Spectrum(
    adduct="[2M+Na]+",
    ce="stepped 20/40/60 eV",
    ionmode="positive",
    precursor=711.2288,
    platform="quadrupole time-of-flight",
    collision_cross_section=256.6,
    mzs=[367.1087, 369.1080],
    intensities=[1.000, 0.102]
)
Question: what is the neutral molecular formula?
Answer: C18H20N2O3S
Question: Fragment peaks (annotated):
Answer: 367.1087 C18H20N2NaO3S+
